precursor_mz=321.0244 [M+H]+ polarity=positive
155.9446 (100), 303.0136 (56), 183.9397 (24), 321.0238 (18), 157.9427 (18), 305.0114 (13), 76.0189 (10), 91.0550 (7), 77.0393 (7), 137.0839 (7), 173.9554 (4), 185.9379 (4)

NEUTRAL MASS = 320.0160
FORMULA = C14H13BrN2O2
FRAGMENTS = 303.0136 C14H12BrN2O+; 183.9397 C6H3BrNO+; 155.9446 C5H3BrN+
SMILES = Cc1cc(NC(=O)c2ncccc2Br)cc(C)c1O
INSTRUMENT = Bruker timsTOF Pro 2
COLLISION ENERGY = stepped 20/40/60 eV
CCS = 164.8
